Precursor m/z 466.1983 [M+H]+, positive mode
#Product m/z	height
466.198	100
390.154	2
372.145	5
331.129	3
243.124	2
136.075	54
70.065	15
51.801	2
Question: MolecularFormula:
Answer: C26H23N7O2
Question: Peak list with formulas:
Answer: 372.145 C21H18N5O2+, 331.129 C18H15N6O+, 136.075 C8H10NO+, 70.065 C4H8N+
Question: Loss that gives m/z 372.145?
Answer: C5H6N2
Question: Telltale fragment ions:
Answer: 70.065 = pyrrolinium (proline/pyrrolidine immonium)
Question: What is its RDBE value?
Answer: 19
Question: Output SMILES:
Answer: C1(c2nc(-c3ccc(C(=O)Nc4ccccn4)cc3)c3c(N)nccn23)CCCN1C(=O)C#CC
Question: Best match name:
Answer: Acalabrutinib
Question: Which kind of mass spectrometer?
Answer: Orbitrap ID-X
Question: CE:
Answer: NCE 20
